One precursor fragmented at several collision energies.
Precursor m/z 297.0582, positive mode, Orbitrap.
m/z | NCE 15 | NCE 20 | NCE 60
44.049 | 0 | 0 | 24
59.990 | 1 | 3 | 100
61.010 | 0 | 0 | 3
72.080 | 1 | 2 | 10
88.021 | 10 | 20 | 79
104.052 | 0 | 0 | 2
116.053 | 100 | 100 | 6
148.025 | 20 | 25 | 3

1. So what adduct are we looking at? [M+H]+
2. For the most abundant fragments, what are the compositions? 148.025 C5H10NS2+; 116.053 C5H10NS+; 88.021 C3H6NS+; 72.080 C4H10N+; 44.049 C2H6N+
3. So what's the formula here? C10H20N2S4
4. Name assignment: disulfiram
5. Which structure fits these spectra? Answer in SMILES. CCN(CC)C(=S)SSC(=S)N(CC)CC
